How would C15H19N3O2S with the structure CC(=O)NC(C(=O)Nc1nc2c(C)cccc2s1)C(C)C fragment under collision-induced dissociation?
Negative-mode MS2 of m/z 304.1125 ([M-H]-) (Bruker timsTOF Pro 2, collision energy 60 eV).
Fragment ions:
Faint	162.029, 111.029, 137.026, 136.019
Moderate	148.022 [C8H6NS-], 162.025 [C8H6N2S-], 138.039, 120.999, 131.061, 136.022 [C7H6NS-]
Intense	163.033 [C8H7N2S-]
CCS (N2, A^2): 176.4
